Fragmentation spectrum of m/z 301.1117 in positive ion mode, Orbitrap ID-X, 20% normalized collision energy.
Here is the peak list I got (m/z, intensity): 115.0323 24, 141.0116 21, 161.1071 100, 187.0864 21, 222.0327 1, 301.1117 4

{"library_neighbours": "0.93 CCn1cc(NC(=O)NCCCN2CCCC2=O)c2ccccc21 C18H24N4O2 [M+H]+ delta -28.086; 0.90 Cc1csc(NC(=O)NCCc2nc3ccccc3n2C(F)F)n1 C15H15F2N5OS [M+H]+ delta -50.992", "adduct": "[M+H]+", "candidate_formulas": "C15H16N4OS (-0.2 ppm), C14H18ClFN2O2 (+1.1 ppm), C8H13FN10S (+4.9 ppm), C12H22F2O2S2 (+5.0 ppm); 22 CHNOPSFCl formulas within 5 ppm", "formula": "C15H16N4OS", "smiles": "CCn1cc(NC(=O)Nc2nc(C)cs2)c2ccccc21"}
